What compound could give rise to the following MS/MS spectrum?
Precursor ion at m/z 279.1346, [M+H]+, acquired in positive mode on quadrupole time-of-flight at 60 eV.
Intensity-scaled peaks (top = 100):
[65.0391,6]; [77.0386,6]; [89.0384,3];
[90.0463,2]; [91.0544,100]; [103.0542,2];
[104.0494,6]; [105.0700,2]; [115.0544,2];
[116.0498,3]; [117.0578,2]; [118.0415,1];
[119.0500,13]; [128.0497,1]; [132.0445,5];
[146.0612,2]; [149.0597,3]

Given [M+H]+, one obtains M = 279.1346 - 1.0073 = 278.1273 Da.
Elemental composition C14H18N2O4 (+2.4 ppm, RDBE 7), picked from 20 formulas within 10 ppm.
Breaking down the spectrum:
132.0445 C8H6NO+, loss of C6H13NO3
119.0500 C8H7O+, loss of C6H12N2O3
116.0498 C8H6N+, loss of C6H13NO4
104.0494 C7H6N+, loss of C7H13NO4
91.0544 C7H7+, loss of C7H12N2O4; benzyl/tropylium
77.0386 C6H5+, loss of C8H14N2O4; phenyl
Answer: C14H18N2O4, COCc1ccccc1C(=O)N1CCOC(C(N)=O)C1
